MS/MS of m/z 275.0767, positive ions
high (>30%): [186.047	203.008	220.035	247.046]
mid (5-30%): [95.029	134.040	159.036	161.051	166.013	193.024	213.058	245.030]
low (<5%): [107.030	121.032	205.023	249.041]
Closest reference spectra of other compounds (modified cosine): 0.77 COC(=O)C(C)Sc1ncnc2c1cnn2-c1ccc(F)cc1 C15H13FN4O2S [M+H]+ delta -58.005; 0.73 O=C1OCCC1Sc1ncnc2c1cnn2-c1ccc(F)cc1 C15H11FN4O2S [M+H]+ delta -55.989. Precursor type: [M+H]+. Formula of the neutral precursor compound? C13H11FN4S. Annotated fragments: 247.046 C11H8FN4S+; 245.030 C11H6FN4S+; 213.058 C11H6FN4+; 95.029 C6H4F+. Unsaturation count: 10. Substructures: thioether; benzene ring; pyrazole; pyrimidine; aryl fluoride. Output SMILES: CCSc1ncnc2c1cnn2-c1ccc(F)cc1. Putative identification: 4-(ethylsulfanyl)-1-(4-fluorophenyl)-1H-pyrazolo[3,4-d]pyrimidine. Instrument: Bruker timsTOF Pro 2. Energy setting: 40 eV. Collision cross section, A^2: 159.6.
